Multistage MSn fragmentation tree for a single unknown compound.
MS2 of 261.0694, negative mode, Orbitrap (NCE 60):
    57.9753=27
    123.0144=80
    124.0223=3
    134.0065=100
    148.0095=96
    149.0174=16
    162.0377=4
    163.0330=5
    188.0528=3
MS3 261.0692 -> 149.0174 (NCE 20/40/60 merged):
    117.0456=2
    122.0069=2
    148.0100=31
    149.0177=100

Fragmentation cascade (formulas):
C13H13N2O2S- -(C6H8O2)-> C7H5N2S-
adduct	[M-H]-
formula	C13H14N2O2S
smiles	O=C(O)C1CCN(c2nc3ccccc3s2)CC1
